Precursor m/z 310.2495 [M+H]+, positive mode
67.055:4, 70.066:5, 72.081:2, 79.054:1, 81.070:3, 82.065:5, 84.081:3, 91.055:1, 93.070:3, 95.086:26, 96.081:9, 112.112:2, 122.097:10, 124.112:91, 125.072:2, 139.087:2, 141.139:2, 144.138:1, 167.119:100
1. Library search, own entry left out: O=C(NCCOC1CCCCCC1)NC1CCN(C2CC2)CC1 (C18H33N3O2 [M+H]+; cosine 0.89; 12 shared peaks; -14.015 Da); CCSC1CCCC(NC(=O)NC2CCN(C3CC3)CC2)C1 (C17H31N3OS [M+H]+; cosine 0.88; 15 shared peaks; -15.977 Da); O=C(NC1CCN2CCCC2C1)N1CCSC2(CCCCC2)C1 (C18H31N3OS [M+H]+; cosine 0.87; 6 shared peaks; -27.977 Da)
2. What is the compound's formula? C17H31N3O2
3. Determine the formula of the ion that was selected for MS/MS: C17H32N3O2+
4. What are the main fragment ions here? 167.119 C9H15N2O+, 124.112 C8H14N+, 95.086 C7H11+
5. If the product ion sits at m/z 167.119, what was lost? C8H17NO
6. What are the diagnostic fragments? 84.081 = tetrahydropyridinium (piperidine type)
7. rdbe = 4
8. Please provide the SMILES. C1(CCOC)(CNC(=O)NC2CCN(C3CC3)CC2)CCC1
9. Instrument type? Bruker timsTOF Pro 2
10. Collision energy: 40 eV
11. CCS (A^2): 177.8
